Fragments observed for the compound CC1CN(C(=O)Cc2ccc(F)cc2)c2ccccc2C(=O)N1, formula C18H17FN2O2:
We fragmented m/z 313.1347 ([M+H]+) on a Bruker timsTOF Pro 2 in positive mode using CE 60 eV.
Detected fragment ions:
109.045 100 [C7H6F+]
118.066 77
117.058 38
132.081 28 [C9H10N+]
91.055 22
83.030 16
106.066 16
134.099 15
159.093 10
115.055 8
132.047 7
130.066 6
CCS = 164.4
